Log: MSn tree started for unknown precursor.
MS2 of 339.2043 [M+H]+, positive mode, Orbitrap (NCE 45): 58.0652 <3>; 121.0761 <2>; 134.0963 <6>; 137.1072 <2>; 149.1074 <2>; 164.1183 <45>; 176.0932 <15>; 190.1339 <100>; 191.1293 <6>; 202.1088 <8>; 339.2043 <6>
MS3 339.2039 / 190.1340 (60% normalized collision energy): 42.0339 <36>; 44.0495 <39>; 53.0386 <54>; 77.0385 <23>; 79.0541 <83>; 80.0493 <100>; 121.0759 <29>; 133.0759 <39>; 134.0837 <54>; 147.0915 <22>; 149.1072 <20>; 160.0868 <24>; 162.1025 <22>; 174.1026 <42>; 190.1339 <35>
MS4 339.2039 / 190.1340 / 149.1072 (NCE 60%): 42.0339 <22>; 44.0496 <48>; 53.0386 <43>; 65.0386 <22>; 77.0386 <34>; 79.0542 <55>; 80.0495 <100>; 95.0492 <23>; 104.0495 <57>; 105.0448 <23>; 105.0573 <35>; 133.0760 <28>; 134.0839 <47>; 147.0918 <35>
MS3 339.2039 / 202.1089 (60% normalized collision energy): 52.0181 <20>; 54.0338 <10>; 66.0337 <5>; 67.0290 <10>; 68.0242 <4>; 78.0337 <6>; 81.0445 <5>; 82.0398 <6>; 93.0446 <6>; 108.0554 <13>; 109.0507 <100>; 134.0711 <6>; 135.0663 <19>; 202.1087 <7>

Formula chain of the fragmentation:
C17H23N8+, minus C6H7N5 gives C11H16N3+, minus C2H3N gives C9H13N2+
C17H23N8+, minus C7H11N3 gives C10H12N5+
What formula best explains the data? C17H22N8. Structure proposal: N1(c2nc(C)nc(C)c2C)CCN(c2cc(C)nc3ncnn23)CC1.
